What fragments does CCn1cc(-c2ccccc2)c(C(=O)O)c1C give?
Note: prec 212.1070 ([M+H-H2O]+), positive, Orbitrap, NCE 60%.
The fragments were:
s (> 30 %): m/z 115.0539,128.0616,129.0695,154.0648,182.0598
m (5–30 %): m/z 104.0492,141.0695,145.0644,155.0728,156.0804,167.0729,168.0806,169.0517,183.0677
